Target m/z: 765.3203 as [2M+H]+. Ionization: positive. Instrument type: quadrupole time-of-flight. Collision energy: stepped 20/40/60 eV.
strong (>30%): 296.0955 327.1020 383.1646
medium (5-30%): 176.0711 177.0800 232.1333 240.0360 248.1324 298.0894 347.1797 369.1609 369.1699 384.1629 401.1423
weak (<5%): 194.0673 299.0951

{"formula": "C18H26N2O5S", "fragments": "296.0955 C14H18NO4S+, 232.1333 C14H18NO2+, 176.0711 C10H10NO2+", "smiles": "CC(C)(C)OC(=O)CN1CCc2cc(S(=O)(=O)N3CCOCC3)ccc21"}
